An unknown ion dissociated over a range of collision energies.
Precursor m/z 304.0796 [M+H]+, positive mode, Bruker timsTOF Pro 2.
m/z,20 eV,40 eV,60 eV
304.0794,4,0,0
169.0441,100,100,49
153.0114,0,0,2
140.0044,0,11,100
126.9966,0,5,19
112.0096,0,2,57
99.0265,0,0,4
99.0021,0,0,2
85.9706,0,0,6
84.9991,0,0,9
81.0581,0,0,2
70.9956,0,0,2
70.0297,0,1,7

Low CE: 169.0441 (C7H9N2OS+) most intense. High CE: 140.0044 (C5H4N2OS+) most intense.
{"fragments": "169.0441 C7H9N2OS+; 140.0044 C5H4N2OS+; 126.9966 C4H3N2OS+; 112.0096 C4H4N2S+", "formula": "C11H17N3O3S2", "name": "1,1-dioxo-N-(5-propyl-1,3-thiazol-2-yl)-1lambda6-thiomorpholine-4-carboxamide", "smiles": "c1nc(NC(=O)N2CCS(=O)(=O)CC2)sc1CCC"}
